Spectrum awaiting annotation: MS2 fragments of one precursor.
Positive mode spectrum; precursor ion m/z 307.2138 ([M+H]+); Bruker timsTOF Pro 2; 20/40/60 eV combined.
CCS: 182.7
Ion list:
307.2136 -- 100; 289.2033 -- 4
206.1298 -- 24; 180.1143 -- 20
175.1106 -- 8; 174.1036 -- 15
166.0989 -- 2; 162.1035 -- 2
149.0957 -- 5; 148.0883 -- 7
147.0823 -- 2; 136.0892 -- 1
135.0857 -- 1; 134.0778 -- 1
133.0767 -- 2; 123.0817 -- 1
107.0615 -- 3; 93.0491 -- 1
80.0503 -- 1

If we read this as [M+H]+, the neutral should be 307.2138 - 1.0073 = 306.2065 Da.
Mass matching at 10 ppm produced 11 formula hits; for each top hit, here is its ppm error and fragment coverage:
C14H31N2O3P -2.3 ppm, 74%
C15H31ClN2O2 -2.9 ppm, 74%
C16H26N4O2 +3.1 ppm, 96%
Looks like C16H26N4O2 is the answer: fragments fit, +3.1 ppm, RDBE 6.
Assigned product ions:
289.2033 C16H25N4O+, loss of water (H2O)
206.1298 C11H16N3O+, loss of C5H11NO
180.1143 C9H14N3O+, loss of C7H13NO
174.1036 C10H12N3+, loss of C6H15NO2
148.0883 C8H10N3+, loss of C8H17NO2
Parts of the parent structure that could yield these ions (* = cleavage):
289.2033 *C(CN1CCN(c2cc(C)nc(COC)n2)CC1)C1CC1
206.1298 *CCN(CC*)c1cc(C)nc(COC)n1
Final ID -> COCc1nc(C)cc(N2CCN(CC(O)C3CC3)CC2)n1 | C16H26N4O2
